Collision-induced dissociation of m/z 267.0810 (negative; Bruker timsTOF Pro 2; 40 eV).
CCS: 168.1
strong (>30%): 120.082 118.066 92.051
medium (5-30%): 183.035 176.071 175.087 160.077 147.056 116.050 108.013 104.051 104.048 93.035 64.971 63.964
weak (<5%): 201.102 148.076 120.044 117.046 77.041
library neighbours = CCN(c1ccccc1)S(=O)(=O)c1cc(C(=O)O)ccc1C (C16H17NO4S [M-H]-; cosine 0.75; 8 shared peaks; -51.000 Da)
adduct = [M-H]-
neutral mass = 268.0882
formula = C12H16N2O3S
groups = amide, sulfonamide, benzene ring
smiles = CCNS(=O)(=O)c1ccc(C(=O)NC2CC2)cc1
name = N-cyclopropyl-4-(ethylsulfamoyl)benzamide
